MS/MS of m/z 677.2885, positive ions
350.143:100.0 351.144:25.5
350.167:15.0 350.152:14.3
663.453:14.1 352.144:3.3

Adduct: [2M+Na]+
Formula: C14H19F2N5O2
Instrument: Bruker timsTOF Pro 2
Collision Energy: 20 eV
Ccs: 281.5
